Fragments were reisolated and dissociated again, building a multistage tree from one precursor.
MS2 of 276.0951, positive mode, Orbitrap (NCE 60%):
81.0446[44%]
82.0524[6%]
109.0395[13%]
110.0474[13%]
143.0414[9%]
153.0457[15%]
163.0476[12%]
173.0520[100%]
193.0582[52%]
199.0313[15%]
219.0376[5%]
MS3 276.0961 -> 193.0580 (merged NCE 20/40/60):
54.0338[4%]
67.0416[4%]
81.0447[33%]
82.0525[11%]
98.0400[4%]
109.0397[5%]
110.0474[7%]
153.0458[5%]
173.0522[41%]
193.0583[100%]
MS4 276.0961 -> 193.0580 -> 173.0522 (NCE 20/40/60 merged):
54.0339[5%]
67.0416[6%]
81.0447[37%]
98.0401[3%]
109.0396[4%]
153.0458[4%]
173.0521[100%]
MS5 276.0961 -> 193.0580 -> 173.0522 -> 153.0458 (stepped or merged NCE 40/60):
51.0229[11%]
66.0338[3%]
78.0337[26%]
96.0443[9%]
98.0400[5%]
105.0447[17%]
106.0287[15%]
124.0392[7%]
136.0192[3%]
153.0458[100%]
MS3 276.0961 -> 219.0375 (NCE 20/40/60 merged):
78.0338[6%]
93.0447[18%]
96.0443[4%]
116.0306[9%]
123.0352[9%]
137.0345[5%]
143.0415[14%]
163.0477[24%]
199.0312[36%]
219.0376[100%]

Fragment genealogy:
C11H13F3N3O2+ -(C4H5NO)-> C7H8F3N2O+ -(FH)-> C7H7F2N2O+ -(FH)-> C7H6FN2O+
C11H13F3N3O2+ -(C3H7N)-> C8H6F3N2O2+
Adduct: [M+H]+
Formula: C11H12F3N3O2
Smiles: O=C(Nc1cccn(CC(F)(F)F)c1=O)NC1CC1
